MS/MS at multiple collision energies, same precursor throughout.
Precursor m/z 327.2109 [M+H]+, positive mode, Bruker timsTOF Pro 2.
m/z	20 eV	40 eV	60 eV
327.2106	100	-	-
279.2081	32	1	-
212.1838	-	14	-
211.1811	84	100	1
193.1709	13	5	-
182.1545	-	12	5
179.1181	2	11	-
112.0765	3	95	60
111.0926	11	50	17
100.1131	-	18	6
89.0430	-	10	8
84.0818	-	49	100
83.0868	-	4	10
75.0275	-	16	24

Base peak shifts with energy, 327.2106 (C17H31N2O2S+) first, then 84.0818 (C5H10N+) at the top of the ramp.
Question: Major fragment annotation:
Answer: 279.2081 C16H27N2O2+; 211.1811 C12H23N2O+; 193.1709 C12H21N2+; 182.1545 C11H20NO+; 179.1181 C10H15N2O+; 112.0765 C6H10NO+; 111.0926 C6H11N2+; 100.1131 C6H14N+
Question: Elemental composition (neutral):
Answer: C17H30N2O2S
Question: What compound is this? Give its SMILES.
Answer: CSC(C)CC(=O)N1CCCC(C(=O)NC2CCCCC2)C1
